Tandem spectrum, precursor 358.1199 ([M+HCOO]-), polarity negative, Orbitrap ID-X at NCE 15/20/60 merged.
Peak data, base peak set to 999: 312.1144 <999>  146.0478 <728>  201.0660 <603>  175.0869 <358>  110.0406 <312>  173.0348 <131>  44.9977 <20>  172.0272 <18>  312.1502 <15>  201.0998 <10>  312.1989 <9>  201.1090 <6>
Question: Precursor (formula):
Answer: C18H17FN3O4-
Question: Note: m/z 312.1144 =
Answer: C17H15FN3O2-
Question: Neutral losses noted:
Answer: CH2O2 (formic acid from the adduct) to 312.1144
Question: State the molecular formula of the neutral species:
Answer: C17H16FN3O2
Question: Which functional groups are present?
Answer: lactam, urea, benzene ring, aryl fluoride
Question: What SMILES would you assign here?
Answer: CCN1C(=O)Cc2cc(NC(=O)Nc3ccc(F)cc3)ccc21
